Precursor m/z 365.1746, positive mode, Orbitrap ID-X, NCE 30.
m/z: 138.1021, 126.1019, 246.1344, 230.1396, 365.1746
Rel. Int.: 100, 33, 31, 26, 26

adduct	[M+H]+
formula	C16H24N6O2S
rdbe	8
groups	sulfonamide; pyridine; pyrrolidine
smiles	CC(C)c1nnc(CNc2ccc(S(=O)(=O)N3CCCC3)cn2)n1C
name	N-{[4-methyl-5-(propan-2-yl)-4H-1,2,4-triazol-3-yl]methyl}-5-(pyrrolidine-1-sulfonyl)pyridin-2-amine
